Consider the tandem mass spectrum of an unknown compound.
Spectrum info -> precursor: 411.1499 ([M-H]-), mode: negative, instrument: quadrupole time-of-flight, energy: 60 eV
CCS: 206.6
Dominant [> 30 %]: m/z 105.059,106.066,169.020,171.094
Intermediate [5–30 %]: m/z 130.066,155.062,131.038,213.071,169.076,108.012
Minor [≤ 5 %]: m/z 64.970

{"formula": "C21H24N4O3S", "smiles": "c1(C)c(C(=O)Nc2cc(S(=O)(=O)N(C)C)ccc2C)cnn1-c1cccc(C)c1"}
